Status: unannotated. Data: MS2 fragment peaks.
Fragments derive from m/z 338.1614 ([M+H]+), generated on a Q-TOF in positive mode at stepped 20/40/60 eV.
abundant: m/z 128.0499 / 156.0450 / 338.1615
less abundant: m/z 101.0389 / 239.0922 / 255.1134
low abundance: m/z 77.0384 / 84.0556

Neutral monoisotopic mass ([M+H]+): 338.1614 - 1.0073 = 337.1541 Da
37 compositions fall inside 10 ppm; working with C18H19N5O2 (+0.7 ppm; RDBE 12).
Peak-by-peak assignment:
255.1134 C15H15N2O2+, loss of C3H5N3
156.0450 C10H6NO+, loss of C8H14N4O
128.0499 C9H6N+, loss of C9H14N4O2
Assign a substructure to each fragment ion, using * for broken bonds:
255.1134 *C1CC(OC)CN1C(=O)c1cncc2ccccc12
156.0450 *C(=O)c1cncc2ccccc12
128.0499 *c1cncc2ccccc12
Answer: C18H19N5O2, COC1CC(c2nncn2C)N(C(=O)c2cncc3ccccc23)C1
Stereo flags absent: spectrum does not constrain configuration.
